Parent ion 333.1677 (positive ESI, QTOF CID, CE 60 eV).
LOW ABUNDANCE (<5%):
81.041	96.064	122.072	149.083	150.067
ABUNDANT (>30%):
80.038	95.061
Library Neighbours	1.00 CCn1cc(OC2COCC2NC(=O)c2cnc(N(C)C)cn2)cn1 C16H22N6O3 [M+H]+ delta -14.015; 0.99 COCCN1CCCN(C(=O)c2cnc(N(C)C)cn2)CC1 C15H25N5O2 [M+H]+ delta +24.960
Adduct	[M+H]+
Formula	C15H20N6O3
Fragments	150.067 C7H8N3O+; 122.072 C6H8N3+; 95.061 C5H7N2+; 80.038 C4H4N2+
Smiles	CN(C)c1cnc(C(=O)NC2COCC2Oc2cnn(C)c2)cn1
